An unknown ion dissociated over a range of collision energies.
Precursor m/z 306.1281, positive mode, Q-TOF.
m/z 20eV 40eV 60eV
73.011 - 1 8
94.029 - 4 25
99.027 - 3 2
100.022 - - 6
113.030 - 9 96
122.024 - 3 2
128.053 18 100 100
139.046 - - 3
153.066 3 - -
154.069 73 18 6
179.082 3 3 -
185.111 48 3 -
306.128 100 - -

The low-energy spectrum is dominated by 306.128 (C15H20N3O2S+), the high-energy spectrum by 128.053 (C6H10NS+).
ADDUCT: [M+H]+
FRAGMENTS: 185.111 C9H17N2S+, 154.069 C8H12NS+, 128.053 C6H10NS+, 113.030 C5H7NS+, 94.029 C5H4NO+
FORMULA: C15H19N3O2S
SMILES: CCc1nc(C)c(C(C)N(C)C(=O)c2ncccc2O)s1
